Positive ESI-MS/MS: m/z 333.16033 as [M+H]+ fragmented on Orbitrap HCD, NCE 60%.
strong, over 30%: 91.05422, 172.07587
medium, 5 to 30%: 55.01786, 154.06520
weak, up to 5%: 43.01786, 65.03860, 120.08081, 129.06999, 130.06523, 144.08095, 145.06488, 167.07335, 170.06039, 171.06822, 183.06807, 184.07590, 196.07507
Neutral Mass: 332.1525
Precursor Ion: C21H21N2O2+
Fragments: 172.07587 C11H10NO+; 154.06520 C11H8N+; 91.05422 C7H7+
Diagnostic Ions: 91.05422 = benzyl/tropylium
Formula: C21H20N2O2
Rdbe: 13
Class: Benzoxazines
Groups: amide, tertiary amine, benzene ring
Smiles: CC(=O)Nc1cccc2ccc3c(c12)CN(Cc1ccccc1)CO3
